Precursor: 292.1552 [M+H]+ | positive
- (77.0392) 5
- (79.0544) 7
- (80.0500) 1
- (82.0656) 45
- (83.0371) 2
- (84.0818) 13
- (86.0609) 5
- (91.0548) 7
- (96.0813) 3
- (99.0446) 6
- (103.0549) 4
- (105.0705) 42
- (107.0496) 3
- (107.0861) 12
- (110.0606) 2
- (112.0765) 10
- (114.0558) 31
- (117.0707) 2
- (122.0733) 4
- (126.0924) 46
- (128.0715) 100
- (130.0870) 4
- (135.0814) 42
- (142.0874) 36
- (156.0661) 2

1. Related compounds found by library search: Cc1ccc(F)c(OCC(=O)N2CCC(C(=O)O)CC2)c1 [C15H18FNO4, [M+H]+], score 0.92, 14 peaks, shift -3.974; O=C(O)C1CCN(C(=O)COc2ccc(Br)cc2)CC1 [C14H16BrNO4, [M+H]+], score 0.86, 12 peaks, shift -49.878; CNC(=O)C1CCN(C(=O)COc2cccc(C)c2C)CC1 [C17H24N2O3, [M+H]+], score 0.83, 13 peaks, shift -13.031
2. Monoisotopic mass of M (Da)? 291.1471
3. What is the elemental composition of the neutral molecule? C16H21NO4
4. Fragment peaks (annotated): 135.0814 C9H11O+, 128.0715 C6H10NO2+, 126.0924 C7H12NO+, 105.0705 C8H9+, 82.0656 C5H8N+
5. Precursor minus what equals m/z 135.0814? C7H11NO3
6. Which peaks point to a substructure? 84.0818 = tetrahydropyridinium (piperidine type)
7. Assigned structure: Cc1ccc(C)c(OCC(=O)N2CCC(C(=O)O)CC2)c1
8. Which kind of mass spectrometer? Bruker timsTOF Pro 2
9. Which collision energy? 40 eV
10. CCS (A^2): 173.8
